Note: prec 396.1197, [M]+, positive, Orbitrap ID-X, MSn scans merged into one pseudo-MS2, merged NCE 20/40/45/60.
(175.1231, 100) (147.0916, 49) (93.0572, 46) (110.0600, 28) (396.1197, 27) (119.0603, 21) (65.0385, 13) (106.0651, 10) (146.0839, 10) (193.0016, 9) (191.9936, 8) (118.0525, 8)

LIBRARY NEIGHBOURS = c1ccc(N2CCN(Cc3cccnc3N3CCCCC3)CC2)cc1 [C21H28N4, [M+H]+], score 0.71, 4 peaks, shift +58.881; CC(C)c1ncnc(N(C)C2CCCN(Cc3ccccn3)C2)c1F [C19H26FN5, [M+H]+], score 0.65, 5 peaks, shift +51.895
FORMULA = C21H22N3OS2+
FRAGMENTS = 106.0651 C7H8N+; 93.0572 C6H7N+
SMILES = CCn1c(=Cc2cccc[n+]2CC)sc(=C2Sc3ccccc3N2C)c1=O
